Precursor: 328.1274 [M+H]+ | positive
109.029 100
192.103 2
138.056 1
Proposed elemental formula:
C15H16F3N3O2
Peak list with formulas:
109.029 C6H5O2+
Putative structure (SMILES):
FC(F)(F)c1ccn(C2CCN(C(=O)c3occc3C)CC2)n1
Instrument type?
Bruker timsTOF Pro 2
Which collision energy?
40 eV
CCS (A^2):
163.5
